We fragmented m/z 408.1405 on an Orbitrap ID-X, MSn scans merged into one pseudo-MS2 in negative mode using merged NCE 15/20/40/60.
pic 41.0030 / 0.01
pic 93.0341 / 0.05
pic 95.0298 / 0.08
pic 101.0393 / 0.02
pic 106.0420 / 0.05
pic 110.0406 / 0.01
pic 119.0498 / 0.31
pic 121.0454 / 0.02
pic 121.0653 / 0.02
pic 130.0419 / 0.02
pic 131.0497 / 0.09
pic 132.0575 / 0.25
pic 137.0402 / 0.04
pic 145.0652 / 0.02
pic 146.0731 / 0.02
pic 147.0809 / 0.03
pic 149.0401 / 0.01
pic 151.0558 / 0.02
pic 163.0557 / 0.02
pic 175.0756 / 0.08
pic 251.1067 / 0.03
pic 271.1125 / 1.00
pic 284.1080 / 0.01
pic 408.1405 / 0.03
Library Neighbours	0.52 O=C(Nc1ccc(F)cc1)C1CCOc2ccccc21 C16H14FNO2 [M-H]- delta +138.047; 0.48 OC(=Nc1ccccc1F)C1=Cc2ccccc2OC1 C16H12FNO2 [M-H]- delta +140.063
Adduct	[M-H]-
Formula	C24H21F2NO3
Fragments	132.0575 C9H8O-, 131.0497 C9H7O-, 119.0498 C8H7O-
Smiles	C(CC1C(=O)N(c2ccc(F)cc2)C1c1ccc(O)cc1)C(O)c1ccc(F)cc1
Name	1-(4-Fluorophenyl)-3-(3-(4-fluorophenyl)-3-hydroxypropyl)-4-(4-hydroxyphenyl)azetidin-2-one
